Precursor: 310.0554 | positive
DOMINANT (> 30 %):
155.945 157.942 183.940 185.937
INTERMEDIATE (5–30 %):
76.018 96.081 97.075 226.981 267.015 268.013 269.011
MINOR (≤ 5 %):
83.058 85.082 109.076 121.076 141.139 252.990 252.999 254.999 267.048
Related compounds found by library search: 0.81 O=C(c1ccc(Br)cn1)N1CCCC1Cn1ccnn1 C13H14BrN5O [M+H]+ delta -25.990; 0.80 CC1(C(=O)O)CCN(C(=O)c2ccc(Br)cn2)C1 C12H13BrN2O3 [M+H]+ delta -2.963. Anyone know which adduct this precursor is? [M+H]+. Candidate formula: C13H16BrN3O. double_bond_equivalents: 7. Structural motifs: amide; tertiary amine; pyridine; piperazine; aryl bromide. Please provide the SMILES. O=C(c1cncc(Br)c1)N1CCN(C2CC2)CC1. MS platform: Bruker timsTOF Pro 2. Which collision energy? 40 eV. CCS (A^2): 169.7.
